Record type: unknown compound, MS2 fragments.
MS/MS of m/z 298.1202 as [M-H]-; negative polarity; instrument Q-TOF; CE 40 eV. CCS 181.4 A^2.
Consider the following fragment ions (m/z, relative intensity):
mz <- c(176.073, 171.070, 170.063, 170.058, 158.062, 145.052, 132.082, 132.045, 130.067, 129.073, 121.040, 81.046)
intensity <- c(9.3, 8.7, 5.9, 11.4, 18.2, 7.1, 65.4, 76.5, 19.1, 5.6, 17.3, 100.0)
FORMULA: C16H17N3O3
SMILES: c1cc(NC(=O)Cn2cc(C)cn2)ccc1C1CC1C(=O)O
NAME: rac-(1R,2R)-2-{4-[2-(4-methyl-1H-pyrazol-1-yl)acetamido]phenyl}cyclopropane-1-carboxylic acid
